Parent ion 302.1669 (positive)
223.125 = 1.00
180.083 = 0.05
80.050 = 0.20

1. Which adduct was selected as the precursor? [M+H]+
2. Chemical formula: C17H20FN3O
3. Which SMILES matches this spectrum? O=C(c1ccccc1F)N1CCCN(Cc2cc[nH]c2)CC1
4. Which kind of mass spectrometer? Bruker timsTOF Pro 2
5. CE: 20 eV
6. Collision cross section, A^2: 167.2
